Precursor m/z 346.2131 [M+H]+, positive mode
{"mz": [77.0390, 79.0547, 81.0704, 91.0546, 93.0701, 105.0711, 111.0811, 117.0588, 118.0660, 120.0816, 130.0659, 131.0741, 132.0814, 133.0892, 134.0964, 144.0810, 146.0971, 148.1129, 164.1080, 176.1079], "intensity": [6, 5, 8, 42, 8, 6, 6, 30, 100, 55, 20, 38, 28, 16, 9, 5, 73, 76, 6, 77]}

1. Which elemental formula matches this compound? C19H27N3O3
2. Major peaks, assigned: 176.1079 C11H14NO+; 148.1129 C10H14N+; 118.0660 C8H8N+
3. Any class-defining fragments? 91.0546 = benzyl/tropylium
4. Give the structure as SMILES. O=C(NCc1ccccc1N1CCOCC1)N1CCC2(CCOC2)C1
5. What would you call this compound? N-{[2-(morpholin-4-yl)phenyl]methyl}-2-oxa-7-azaspiro[4.4]nonane-7-carboxamide
6. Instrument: Bruker timsTOF Pro 2
7. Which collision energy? 60 eV
8. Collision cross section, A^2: 185.1
